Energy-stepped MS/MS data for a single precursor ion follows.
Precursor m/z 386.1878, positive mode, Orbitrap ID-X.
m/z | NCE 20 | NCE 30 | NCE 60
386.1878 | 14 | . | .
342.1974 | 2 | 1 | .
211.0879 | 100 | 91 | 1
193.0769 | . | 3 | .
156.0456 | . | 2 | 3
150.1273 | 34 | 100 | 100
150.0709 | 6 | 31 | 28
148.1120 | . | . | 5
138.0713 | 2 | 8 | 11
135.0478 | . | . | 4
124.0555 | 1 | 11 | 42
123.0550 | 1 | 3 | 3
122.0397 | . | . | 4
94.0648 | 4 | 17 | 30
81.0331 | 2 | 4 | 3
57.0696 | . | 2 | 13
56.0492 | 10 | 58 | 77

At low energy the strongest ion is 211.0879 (C10H12FN2O2+), but at high energy 150.1273 (C10H16N+) outgrows it.
By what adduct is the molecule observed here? [M+H]+. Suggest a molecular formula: C21H24FN3O3. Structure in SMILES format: CC(C)(C)c1ccc(NC(=O)NCC2CN(c3ccc(F)cc3)C(=O)O2)cc1.
